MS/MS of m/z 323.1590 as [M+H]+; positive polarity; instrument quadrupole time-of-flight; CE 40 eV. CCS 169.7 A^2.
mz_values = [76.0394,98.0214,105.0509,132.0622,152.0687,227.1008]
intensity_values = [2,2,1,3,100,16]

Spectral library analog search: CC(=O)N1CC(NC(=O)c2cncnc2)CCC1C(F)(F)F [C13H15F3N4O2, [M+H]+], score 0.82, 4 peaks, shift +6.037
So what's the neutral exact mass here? 322.1504
Possible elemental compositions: C14H21F3N2O3 (+4.0 ppm), C15H28FO2PS (-4.5 ppm), C17H20F2N2O2 (+7.6 ppm); 41 CHNOPSFCl formulas within 10 ppm
Molecular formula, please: C14H21F3N2O3
Any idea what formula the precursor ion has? C14H22F3N2O3+
Rings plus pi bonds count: 4
Structure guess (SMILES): C1CC1COCC(=O)NC1CCC(C(F)(F)F)N(C(C)=O)C1
Compound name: N-[1-acetyl-6-(trifluoromethyl)piperidin-3-yl]-2-(cyclopropylmethoxy)acetamide
